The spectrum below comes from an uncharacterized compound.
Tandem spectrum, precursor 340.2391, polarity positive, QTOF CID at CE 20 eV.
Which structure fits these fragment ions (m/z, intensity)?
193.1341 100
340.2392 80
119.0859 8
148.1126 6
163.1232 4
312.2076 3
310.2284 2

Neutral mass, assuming [M+H]+: 340.2391 - 1.0073 = 339.2318 Da.
Candidate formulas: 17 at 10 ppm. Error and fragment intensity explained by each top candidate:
C18H30FN3O2 -1.1 ppm, 96%
C21H29N3O +2.2 ppm, 100%
C18H33N3OS -7.7 ppm, 96%
Most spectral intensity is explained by C21H29N3O; it sits at +2.2 ppm with RDBE 9.
Assign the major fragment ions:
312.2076 C19H26N3O+, loss of ethylene (C2H4)
193.1341 C11H17N2O+, loss of C10H13N
163.1232 C10H15N2+, loss of C11H15NO
148.1126 C10H14N+, loss of C11H16N2O
119.0859 C9H11+, loss of C12H19N3O
Portions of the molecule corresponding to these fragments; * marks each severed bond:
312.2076 *n1cnc2c1CCN(Cc1cc(C)ccc1C)C21CCOCC1
193.1341 *Cc1c(C2(*)CCOCC2)ncn1CC
148.1126 *CN(*)Cc1cc(C)ccc1C
119.0859 *Cc1cc(C)ccc1C
Our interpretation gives 5-[(2,5-dimethylphenyl)methyl]-1-ethyl-1,5,6,7-tetrahydrospiro[imidazo[4,5-c]pyridine-4,4'-oxane] (C21H29N3O): C1CC2(CCO1)c1ncn(CC)c1CCN2Cc1cc(C)ccc1C
